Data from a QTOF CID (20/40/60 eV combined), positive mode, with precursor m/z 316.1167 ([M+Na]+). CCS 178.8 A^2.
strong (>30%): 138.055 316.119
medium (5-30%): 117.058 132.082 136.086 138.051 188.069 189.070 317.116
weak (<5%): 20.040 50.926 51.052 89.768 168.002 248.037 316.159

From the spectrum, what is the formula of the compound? C15H19NO5
Which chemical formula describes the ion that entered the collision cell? C15H19NNaO5+
Top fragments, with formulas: 188.069 C9H11NNaO2+; 138.055 C7H8NO2+; 132.082 C9H10N+; 117.058 C8H7N+
Compound: 3-(4-methoxyphenyl)-3-{[(2S)-oxolan-2-yl]formamido}propanoic acid
Canonical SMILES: COc1ccc(C(CC(=O)O)NC(=O)C2CCCO2)cc1
